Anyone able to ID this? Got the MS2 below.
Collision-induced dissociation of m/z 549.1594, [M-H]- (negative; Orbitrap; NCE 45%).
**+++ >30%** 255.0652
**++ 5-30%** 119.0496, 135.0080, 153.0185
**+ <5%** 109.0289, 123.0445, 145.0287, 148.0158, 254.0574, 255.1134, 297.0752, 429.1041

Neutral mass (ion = [M-H]-): 549.1594 + 1.0073 = 550.1667 Da.
Got 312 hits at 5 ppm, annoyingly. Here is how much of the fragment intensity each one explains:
C23H30N6O6S2 -0.3 ppm, 100%
C19H26F3N8O6P +0.3 ppm, 100%
C29H28FN2O6P -0.4 ppm, 100%
C28H24F2N4O6 +0.5 ppm, 100%
C26H30O13 -3.6 ppm, 98%
Candidate C26H30O13 preferred (-3.6 ppm, RDBE 12); candidates such as C23H30N6O6S2 achieve the same coverage only with more heteroatom kinds.
Fragments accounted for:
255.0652 C15H11O4-, loss of C11H18O9
153.0185 C7H5O4-, loss of C19H24O9
135.0080 C7H3O3-, loss of C19H26O10
119.0496 C8H7O-, loss of C18H22O12
NPClassifier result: Shikimates and Phenylpropanoids; Flavonoids; Chalcones
Which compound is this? Licraside, C26H30O13, SMILES O=C(C=Cc1ccc(O)cc1)c1ccc(OC2OC(CO)C(O)C(O)C2OC2OCC(O)(CO)C2O)cc1O.
